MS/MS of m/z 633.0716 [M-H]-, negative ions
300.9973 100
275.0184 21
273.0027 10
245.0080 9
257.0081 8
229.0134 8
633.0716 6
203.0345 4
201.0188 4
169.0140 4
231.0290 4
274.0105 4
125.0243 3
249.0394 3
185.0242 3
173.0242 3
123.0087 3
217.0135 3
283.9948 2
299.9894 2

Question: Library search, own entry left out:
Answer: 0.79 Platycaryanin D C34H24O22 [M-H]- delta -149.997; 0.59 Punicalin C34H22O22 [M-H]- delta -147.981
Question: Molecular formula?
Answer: C27H22O18
Question: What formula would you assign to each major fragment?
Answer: 169.0140 C7H5O5-, 125.0243 C6H5O3-
Question: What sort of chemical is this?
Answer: Hydrolyzable tannins
Question: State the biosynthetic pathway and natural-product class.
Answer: Shikimates and Phenylpropanoids; Phenolic acids (C6-C1)
Question: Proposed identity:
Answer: Corilagin
Question: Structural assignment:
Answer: O=C(OC1OC2COC(=O)c3cc(O)c(O)c(O)c3-c3c(cc(O)c(O)c3O)C(=O)OC(C2O)C1O)c1cc(O)c(O)c(O)c1
Question: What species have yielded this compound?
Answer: Geranium thunbergii, Punica granatum and others
Question: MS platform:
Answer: Orbitrap ID-X
Question: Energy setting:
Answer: stepped or merged NCE 20/45/60
